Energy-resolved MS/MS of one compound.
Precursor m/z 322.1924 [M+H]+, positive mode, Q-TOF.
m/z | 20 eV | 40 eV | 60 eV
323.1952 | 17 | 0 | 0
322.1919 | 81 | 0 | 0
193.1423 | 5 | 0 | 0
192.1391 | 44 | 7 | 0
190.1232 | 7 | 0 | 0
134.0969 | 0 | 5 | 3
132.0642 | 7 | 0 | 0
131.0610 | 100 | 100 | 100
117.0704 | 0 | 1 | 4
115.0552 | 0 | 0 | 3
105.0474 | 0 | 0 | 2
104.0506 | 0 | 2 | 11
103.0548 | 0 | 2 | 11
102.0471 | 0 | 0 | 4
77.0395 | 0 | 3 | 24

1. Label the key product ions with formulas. 192.1391 C12H18NO+, 131.0610 C8H7N2+, 103.0548 C8H7+, 77.0395 C6H5+
2. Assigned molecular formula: C20H23N3O
3. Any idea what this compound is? 6-[(3,5-dimethyl-2-phenylmorpholin-4-yl)methyl]-1H-indazole
4. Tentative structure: c12cc(CN3C(C)COC(c4ccccc4)C3C)ccc1cn[nH]2
